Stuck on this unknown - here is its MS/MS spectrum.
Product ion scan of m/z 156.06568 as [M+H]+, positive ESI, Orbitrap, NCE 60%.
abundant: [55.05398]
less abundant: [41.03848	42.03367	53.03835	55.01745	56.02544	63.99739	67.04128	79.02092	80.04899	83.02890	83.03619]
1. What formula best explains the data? C7H9NO3
2. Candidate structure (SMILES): CCCc1coc(C(=O)O)n1
